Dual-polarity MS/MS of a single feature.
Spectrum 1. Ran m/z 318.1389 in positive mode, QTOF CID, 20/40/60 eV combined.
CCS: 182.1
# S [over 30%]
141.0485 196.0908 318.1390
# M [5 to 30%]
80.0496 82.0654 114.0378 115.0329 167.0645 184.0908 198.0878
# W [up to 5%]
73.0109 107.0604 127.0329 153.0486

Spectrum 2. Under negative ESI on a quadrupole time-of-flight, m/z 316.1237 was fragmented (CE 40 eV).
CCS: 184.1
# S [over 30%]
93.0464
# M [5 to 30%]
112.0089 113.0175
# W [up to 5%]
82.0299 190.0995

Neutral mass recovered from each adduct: 317.1316 from 318.1389 as [M+H]+; 317.1310 from 316.1237 as [M-H]-.
1. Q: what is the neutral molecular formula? C15H19N5OS
2. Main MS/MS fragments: from the [M-H]- precursor, 190.0995 C10H12N3O-, 113.0175 C4H5N2S-, 112.0089 C4H4N2S-, 93.0464 C5H5N2-, 82.0299 C4H4NO-
3. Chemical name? 2-[4-(4-methyl-1,3-thiazol-2-yl)piperazin-1-yl]-N-(pyridin-4-yl)acetamide
4. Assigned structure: Cc1csc(N2CCN(CC(=O)Nc3ccncc3)CC2)n1
